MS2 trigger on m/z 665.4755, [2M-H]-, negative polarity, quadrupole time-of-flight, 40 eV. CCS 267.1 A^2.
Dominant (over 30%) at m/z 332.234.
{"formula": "C19H31N3O2", "rdbe": "6"}
